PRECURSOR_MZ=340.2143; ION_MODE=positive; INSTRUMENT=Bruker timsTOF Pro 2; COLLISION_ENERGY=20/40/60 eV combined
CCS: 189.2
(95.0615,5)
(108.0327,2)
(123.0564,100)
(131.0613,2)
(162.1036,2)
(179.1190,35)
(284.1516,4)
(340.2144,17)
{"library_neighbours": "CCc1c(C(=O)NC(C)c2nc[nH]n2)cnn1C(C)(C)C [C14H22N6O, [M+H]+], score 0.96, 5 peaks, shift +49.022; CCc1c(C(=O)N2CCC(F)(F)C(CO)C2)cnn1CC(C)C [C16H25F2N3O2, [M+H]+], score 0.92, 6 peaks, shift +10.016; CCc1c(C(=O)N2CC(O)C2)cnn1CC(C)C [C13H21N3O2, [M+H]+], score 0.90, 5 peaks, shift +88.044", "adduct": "[M+H]+", "formula": "C19H25N5O", "fragments": "284.1516 C15H18N5O+, 179.1190 C10H15N2O+, 123.0564 C6H7N2O+, 95.0615 C5H7N2+", "smiles": "CCc1c(C(=O)N(C)Cc2nc3ccccc3[nH]2)cnn1C(C)(C)C"}
